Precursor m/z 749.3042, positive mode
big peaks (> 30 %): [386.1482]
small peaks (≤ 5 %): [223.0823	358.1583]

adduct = [2M+Na]+
formula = C21H21N3O3
instrument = Bruker timsTOF Pro 2
collision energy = 60 eV
ccs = 266.5
